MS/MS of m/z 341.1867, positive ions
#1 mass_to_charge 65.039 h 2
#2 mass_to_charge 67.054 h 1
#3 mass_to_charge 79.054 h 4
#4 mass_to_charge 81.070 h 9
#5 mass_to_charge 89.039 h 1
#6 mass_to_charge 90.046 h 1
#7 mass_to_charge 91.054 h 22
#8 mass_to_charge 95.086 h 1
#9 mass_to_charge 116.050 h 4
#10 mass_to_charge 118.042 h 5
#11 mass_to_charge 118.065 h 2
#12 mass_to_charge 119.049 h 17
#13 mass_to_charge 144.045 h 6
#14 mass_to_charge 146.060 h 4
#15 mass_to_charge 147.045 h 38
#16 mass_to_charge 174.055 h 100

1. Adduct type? [M+H]+
2. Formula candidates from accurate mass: C12H26ClFN6O2 (+1.3 ppm), C20H24N2O3 (+2.1 ppm), C15H25ClN6O (+4.7 ppm), C20H27ClF2 (+7.3 ppm), C25H24O (-9.7 ppm); 41 CHNOPSFCl formulas within 10 ppm
3. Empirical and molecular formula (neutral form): C20H24N2O3
4. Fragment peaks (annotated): 174.055 C10H8NO2+; 147.045 C9H7O2+; 119.049 C8H7O+; 91.054 C7H7+; 81.070 C6H9+
5. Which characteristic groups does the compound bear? amide, imide, benzene ring, pyrrolidine
6. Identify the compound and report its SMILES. Cc1ccc2c(c1)C(=O)N(CC(=O)N1CCCC1C1CCCC1)C2=O
7. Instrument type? Bruker timsTOF Pro 2
8. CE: 60 eV
9. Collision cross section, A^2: 183.2
